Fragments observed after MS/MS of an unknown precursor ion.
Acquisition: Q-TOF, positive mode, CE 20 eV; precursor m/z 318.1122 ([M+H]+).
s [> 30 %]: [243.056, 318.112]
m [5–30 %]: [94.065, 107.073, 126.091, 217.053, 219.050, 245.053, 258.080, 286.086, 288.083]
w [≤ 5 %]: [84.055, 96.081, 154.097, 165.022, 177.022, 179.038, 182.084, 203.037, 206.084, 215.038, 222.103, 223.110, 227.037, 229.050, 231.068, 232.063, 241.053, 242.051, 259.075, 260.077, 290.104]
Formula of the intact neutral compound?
C15H16ClN5O
In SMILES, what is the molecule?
COC1CN(c2cccc(Cl)c2C#N)CC1c1cn(C)nn1
